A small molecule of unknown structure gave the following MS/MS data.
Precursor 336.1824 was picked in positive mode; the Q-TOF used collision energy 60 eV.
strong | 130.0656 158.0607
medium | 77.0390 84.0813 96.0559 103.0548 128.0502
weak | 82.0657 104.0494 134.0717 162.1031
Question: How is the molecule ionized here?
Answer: [M+H]+
Question: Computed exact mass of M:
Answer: 335.1746
Question: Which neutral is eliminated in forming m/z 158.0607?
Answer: C9H14N4
Question: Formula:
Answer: C19H21N5O
Question: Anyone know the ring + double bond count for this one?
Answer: 12
Question: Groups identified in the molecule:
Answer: amide, aniline nitrogen, benzene ring, indole, piperidine
Question: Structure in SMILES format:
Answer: Cc1[nH]c2ccccc2c1C(=O)N1CCC(Nc2cccnn2)CC1
